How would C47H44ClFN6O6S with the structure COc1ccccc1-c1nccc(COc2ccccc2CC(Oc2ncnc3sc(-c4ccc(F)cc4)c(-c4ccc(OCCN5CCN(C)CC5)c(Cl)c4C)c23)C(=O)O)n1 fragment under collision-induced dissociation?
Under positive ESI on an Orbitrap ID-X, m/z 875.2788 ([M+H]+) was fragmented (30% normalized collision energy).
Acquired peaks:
Strong (> 30 %): [513.1514	335.1386]
Medium (5–30 %): [127.1224 [C7H15N2+]	200.0941	363.1319]
